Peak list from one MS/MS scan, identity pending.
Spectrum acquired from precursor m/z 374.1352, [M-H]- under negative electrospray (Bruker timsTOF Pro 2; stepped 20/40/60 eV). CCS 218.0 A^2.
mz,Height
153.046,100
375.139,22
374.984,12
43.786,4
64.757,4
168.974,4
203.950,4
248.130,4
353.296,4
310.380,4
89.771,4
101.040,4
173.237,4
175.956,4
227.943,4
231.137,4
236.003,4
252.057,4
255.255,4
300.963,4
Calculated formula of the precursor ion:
C19H21FN3O2S-
Peak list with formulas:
101.040 C8H5-
Mass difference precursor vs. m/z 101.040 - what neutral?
C11H16FN3O2S
Composition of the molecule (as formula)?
C19H22FN3O2S
What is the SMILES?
O=C(Nc1nc2c(s1)CCCC2)NC1(c2cccc(F)c2)CCOCC1
State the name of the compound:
1-[4-(3-fluorophenyl)oxan-4-yl]-3-(4,5,6,7-tetrahydro-1,3-benzothiazol-2-yl)urea
